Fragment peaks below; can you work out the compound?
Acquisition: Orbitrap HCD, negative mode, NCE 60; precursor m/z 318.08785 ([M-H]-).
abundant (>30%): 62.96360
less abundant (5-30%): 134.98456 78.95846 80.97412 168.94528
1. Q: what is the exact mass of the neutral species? 319.0950
2. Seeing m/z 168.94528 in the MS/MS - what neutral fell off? C7H19NO2
3. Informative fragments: 78.95846 = metaphosphate
4. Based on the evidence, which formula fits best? C9H23NO7P2
5. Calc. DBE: 0
6. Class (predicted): Organic acids and derivatives > Organic phosphonic acids and derivatives > Bisphosphonates
7. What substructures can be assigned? alcohol, tertiary amine
8. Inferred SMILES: CCCCCN(C)CCC(O)(P(=O)(O)O)P(=O)(O)O
9. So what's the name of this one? Ibandronic Acid
